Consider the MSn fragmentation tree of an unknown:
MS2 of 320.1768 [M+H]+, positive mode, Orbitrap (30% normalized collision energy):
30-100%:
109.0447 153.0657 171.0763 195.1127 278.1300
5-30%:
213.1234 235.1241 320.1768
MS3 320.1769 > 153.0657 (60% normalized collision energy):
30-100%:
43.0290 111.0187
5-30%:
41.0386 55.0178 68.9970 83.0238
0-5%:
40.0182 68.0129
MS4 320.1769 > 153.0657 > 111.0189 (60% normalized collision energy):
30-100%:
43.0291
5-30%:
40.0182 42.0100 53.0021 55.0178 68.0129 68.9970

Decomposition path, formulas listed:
C17H23FN3O2+ -(C10H14FN)-> C7H9N2O2+ -(C3H6)-> C4H3N2O2+
Suggest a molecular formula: C17H22FN3O2. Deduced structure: CCCOc1nn(CCC)cc1C(=O)NCc1ccc(F)cc1.
